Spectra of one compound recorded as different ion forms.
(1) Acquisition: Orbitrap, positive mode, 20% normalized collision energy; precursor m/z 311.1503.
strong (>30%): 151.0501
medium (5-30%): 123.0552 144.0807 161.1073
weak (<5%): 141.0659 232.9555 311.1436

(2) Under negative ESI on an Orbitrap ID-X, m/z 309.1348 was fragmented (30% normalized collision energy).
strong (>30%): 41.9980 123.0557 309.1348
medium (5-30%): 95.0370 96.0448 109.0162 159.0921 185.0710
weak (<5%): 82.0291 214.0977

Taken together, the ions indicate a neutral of 310.1430 from 311.1503 as [M+H]+; 310.1421 from 309.1348 as [M-H]-.
Q: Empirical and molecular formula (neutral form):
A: C17H18N4O2
Q: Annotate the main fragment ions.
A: from the [M+H]+ precursor, 161.1073 C10H13N2+; 151.0501 C7H7N2O2+; 144.0807 C10H10N+; 123.0552 C6H7N2O+
Q: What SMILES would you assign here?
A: [nH]1cc(CCNC(=O)Cn2nc(C)ccc2=O)c2ccccc12
